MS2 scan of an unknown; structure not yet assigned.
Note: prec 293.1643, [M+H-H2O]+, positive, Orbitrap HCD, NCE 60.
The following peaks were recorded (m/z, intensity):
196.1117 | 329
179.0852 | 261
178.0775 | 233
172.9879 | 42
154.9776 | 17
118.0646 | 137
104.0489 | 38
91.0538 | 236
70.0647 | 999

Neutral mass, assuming [M+H-H2O]+: 293.1643 + 17.0033 = 310.1676 Da.
We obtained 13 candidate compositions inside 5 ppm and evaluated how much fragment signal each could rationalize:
C9H20F2N8O2 -0.5 ppm, 80%
C19H22N2O2 -1.7 ppm, 97%
C10H24FN6O2P -2.1 ppm, 80%
C12H19FN8O +3.2 ppm, 97%
Equal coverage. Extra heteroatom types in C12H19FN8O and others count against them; C19H22N2O2 stands (-1.7 ppm, RDBE 10).
Which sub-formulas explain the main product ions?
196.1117 C14H14N+, loss of C5H7NO
179.0852 C14H11+, loss of C5H10N2O
178.0775 C14H10+, loss of C5H11N2O
91.0538 C7H7+, loss of C12H14N2O; benzyl/tropylium
70.0647 C4H8N+, loss of C15H13NO; pyrrolinium (proline/pyrrolidine immonium)
Matched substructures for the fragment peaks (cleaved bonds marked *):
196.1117 *NC(c1ccccc1)C(*)c1ccccc1
179.0852 *C(c1ccccc1)C(*)c1ccccc1
178.0775 *C(c1ccccc1)C(*)c1ccccc1
70.0647 *C1CCCN1
The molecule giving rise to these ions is O=C(NC(c1ccccc1)C(O)c1ccccc1)C1CCCN1 (C19H22N2O2).
Heads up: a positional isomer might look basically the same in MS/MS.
